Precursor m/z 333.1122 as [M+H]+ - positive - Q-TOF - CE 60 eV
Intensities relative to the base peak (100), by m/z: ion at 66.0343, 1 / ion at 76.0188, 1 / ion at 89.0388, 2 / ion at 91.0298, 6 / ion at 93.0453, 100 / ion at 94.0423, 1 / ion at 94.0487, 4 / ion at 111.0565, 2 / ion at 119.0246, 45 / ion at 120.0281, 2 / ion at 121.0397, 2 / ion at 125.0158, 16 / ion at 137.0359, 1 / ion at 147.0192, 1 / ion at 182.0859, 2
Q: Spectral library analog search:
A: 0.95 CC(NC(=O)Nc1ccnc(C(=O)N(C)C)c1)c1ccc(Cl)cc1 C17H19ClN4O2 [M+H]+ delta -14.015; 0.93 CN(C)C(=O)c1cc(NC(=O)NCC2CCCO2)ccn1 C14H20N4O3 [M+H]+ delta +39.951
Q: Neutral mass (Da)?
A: 332.1040
Q: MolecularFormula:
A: C16H17ClN4O2
Q: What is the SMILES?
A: c1ccc(Cl)cc1CNC(=O)Nc1ccnc(C(=O)N(C)C)c1
Q: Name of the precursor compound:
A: 4-({[(3-chlorophenyl)methyl]carbamoyl}amino)-N,N-dimethylpyridine-2-carboxamide
